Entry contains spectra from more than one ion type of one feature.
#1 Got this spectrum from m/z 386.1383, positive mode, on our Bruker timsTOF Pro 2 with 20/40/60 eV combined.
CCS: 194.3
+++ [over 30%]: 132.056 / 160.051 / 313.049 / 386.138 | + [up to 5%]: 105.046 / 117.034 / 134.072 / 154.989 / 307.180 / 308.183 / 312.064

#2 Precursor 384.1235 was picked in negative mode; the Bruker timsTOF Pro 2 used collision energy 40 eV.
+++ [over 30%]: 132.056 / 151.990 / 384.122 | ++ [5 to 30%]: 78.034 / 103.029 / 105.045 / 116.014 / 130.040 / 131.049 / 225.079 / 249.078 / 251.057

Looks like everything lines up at 385.1310 from 386.1383 as [M+H]+, 385.1308 from 384.1235 as [M-H]- neutral.
FORMULA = C19H20ClN5O2
FRAGMENTS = from the [M+H]+ precursor, 313.049 C15H10ClN4O2+, 312.064 C15H11ClN5O+, 160.051 C8H6N3O+, 132.056 C7H6N3+
SMILES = CC(C)CNC(=O)c1ccc(NC(=O)c2cncc3ncn(C)c23)cc1Cl
